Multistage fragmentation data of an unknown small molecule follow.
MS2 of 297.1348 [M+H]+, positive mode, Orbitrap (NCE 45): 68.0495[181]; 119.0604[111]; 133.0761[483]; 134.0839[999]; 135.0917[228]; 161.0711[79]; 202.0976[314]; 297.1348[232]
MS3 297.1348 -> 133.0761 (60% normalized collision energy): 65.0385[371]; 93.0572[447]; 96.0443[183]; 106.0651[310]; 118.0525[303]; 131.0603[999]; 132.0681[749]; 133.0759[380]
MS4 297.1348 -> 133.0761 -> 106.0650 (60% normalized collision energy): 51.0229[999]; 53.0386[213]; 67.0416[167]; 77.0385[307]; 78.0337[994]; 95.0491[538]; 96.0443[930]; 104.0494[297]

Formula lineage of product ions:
C16H17N4O2+ -(C8H8N2O2)-> C8H9N2+ -(CHN)-> C7H8N+
{"formula": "C16H16N4O2", "smiles": "O=C(c1cc(=O)[nH]c(C2CC2)n1)N1CCCc2ncccc21"}
